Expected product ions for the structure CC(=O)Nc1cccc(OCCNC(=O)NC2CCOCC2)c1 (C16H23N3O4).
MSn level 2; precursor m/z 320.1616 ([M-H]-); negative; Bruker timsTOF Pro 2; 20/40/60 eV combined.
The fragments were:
strong (>30%): 108.0463 [C6H6NO-] 150.0561 [C8H8NO2-]
medium (5-30%): 134.0251 [C7H4NO2-] 193.0979 [C10H13N2O2-] 219.0772 [C11H11N2O3-] 320.1627 [C16H22N3O4-]
Collision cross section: 175.4
